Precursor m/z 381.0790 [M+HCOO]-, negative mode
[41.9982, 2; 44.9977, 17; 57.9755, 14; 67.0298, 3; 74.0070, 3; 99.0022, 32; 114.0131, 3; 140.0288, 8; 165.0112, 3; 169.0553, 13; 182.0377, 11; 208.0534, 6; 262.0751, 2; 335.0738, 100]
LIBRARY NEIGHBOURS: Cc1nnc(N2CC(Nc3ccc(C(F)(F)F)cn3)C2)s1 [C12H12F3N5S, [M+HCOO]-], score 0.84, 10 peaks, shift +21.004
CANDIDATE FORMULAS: C15H16F4O2S (+0.2 ppm), C15H17ClN4OS (-1.1 ppm), C11H23F2O3PS2 (+4.1 ppm), C7H16Cl2F2N8O (+4.7 ppm); 53 CHNOPSFCl formulas within 5 ppm
FORMULA: C15H17ClN4OS
FRAGMENTS: 335.0738 C15H16ClN4OS-, 169.0553 C6H9N4S-, 99.0022 C3H3N2S-
SMILES: C(Cc1cccc(Cl)c1)C(=O)NC1CN(c2nnc(C)s2)C1
NAME: 3-(3-Chlorophenyl)-N-[1-(5-methyl-1,3,4-thiadiazol-2-yl)azetidin-3-yl]propanamide
INSTRUMENT: Orbitrap ID-X, MSn scans merged into one pseudo-MS2
COLLISION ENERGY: NCE 15/20/40/60 merged
